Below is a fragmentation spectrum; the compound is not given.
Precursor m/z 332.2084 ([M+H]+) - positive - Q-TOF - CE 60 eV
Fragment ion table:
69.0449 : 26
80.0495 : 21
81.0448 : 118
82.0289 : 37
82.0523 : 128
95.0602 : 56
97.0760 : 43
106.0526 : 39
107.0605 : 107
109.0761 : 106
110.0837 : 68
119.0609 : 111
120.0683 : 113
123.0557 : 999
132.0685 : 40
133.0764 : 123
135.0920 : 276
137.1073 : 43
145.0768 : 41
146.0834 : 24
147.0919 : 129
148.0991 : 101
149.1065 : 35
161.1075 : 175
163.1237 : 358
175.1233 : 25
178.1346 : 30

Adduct [M+H]+ -> M = 332.2084 - 1.0073 = 331.2011 Da
Even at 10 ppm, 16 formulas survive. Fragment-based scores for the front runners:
C17H25N5O2 +0.9 ppm, 99%
C14H26FN5O3 -2.5 ppm, 81%
C15H30N3O3P -4.1 ppm, 80%
C14H29N5O2S -9.3 ppm, 79%
Formula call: C17H25N5O2 | +0.9 ppm | RDBE 8
Sub-formulas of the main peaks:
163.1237 C10H15N2+, loss of C7H11N3O2
161.1075 C10H13N2+, loss of C7H13N3O2
147.0919 C9H11N2+, loss of C8H15N3O2
135.0920 C8H11N2+, loss of C9H15N3O2
133.0764 C8H9N2+, loss of C9H17N3O2
123.0557 C6H7N2O+, loss of C11H19N3O
120.0683 C7H8N2+, loss of C10H18N3O2
82.0523 C4H6N2+, loss of C13H20N3O2
81.0448 C4H5N2+, loss of C13H21N3O2
Structure: CCn1ccnc1C(NC(=O)c1cn(C)nc1C)C1CCOCC1 (C17H25N5O2).
